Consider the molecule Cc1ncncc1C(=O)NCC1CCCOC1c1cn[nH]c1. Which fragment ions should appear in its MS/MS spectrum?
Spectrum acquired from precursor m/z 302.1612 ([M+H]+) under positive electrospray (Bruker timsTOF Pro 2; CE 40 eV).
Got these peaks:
81.0450 67
93.0446 11
94.0654 73
95.0608 10
97.0641 6
104.0495 13
106.0534 5
107.0598 11
120.0800 9
121.0395 87
121.0765 100
135.0910 16
147.0925 13
150.0662 11
153.1029 35
165.1015 7
CCS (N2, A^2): 173.7
